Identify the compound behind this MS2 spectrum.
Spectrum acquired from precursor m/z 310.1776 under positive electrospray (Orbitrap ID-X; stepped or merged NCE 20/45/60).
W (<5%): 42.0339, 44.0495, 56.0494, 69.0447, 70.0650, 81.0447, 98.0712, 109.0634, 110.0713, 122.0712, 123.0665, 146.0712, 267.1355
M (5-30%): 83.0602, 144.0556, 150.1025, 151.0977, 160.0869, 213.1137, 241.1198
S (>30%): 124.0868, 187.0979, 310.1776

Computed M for [M+H]+: 310.1776 - 1.0073 = 309.1703
Formula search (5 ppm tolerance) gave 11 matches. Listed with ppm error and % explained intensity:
C16H19N7 +0.4 ppm, 100%
C13H20FN7O -3.3 ppm, 90%
C15H23N3O4 +4.7 ppm, 52%
Best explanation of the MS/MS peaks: C16H19N7 (+0.4 ppm, RDBE 11).
Reading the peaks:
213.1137 C12H13N4+, loss of C4H7N3
187.0979 C10H11N4+, loss of C6H9N3
151.0977 C7H11N4+, loss of C9H9N3
150.1025 C8H12N3+, loss of C8H8N4
144.0556 C8H6N3+, loss of C8H14N4
124.0868 C6H10N3+, loss of C10H10N4
83.0602 C4H7N2+, loss of C12H13N5
Everything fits c1cnc(N2CCN(c3nc(C)nc4cnccc34)CC2)n1C, a C16H19N7 molecule.
